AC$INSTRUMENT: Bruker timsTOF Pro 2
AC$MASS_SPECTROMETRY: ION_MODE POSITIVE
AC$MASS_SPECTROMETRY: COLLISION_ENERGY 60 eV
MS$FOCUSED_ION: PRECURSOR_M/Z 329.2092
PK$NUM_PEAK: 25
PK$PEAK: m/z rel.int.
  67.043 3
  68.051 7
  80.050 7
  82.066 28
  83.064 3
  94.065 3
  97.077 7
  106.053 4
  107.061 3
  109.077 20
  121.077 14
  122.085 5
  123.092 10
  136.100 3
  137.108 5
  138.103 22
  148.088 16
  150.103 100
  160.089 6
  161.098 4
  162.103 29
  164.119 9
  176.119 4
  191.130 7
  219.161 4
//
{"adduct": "[M+H]+", "neutral_mass": "328.2012", "precursor_ion": "C17H25N6O+", "formula": "C17H24N6O", "rdbe": "9", "smiles": "Cc1nc(C)c(C)c(N2CCN(C)C(c3nc(C4CC4)no3)C2)n1", "name": "4-[3-(3-cyclopropyl-1,2,4-oxadiazol-5-yl)-4-methylpiperazin-1-yl]-2,5,6-trimethylpyrimidine"}
